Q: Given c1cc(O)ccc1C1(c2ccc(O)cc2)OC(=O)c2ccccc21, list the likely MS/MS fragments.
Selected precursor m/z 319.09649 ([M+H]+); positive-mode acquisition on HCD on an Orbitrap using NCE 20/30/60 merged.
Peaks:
```text
95.04914, 0.05 C6H7O+
105.03350, 0.16 C7H5O+
115.05428, 0.05
121.02850, 0.03 C7H5O2+
141.06998, 0.30
151.05429, 0.05 C12H7+
152.06220, 0.05 C12H8+
153.06981, 0.03 C12H9+
169.06498, 0.10 C12H9O+
197.05985, 0.16 C13H9O2+
225.05460, 1.00 C14H9O3+
319.09654, 0.25 C20H15O4+
```
